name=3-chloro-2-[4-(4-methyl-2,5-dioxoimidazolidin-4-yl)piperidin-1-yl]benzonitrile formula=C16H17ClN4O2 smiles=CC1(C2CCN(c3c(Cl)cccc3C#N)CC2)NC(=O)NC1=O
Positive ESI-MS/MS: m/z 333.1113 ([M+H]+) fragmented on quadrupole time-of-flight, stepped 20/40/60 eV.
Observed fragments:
INTENSE, above 30% of base peak: 202.0419	219.0686	333.1119. MODERATE, 5-30%: 140.0265	167.0737	217.0526.
